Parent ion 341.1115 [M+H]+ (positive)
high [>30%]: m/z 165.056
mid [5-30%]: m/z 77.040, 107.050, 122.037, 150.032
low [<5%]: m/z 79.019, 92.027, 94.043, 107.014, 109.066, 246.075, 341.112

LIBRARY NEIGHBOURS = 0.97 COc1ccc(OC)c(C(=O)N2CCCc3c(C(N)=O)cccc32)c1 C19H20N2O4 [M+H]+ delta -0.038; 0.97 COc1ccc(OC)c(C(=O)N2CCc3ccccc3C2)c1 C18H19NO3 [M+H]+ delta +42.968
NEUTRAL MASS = 340.1035
CANDIDATE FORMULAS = C7H17F4N6O3P (+1.9 ppm), C16H15F3N2O3 (+2.2 ppm), C15H20ClF3O3 (-3.2 ppm), C9H12F4N8O2 (+6.7 ppm); 89 CHNOPSFCl formulas within 10 ppm
FORMULA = C16H15F3N2O3
FRAGMENTS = 165.056 C9H9O3+
SMILES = COc1ccc(OC)c(C(=O)N(CC(F)(F)F)c2ccccn2)c1
INSTRUMENT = Bruker timsTOF Pro 2
COLLISION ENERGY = stepped 20/40/60 eV
CCS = 170.0
